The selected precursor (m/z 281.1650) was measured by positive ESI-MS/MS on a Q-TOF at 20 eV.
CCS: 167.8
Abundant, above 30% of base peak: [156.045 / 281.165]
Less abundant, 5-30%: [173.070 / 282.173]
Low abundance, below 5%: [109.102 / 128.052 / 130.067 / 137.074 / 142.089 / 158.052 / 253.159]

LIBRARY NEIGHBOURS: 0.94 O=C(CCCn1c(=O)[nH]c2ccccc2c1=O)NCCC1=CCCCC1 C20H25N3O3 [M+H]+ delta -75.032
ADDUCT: [M+H-H2O]+
FORMULA: C18H22N2O2
FRAGMENTS: 173.070 C10H9N2O+; 156.045 C10H6NO+; 109.102 C8H13+
SMILES: O=C(NCC1(O)CCCCCC1)c1cccc2ncccc12
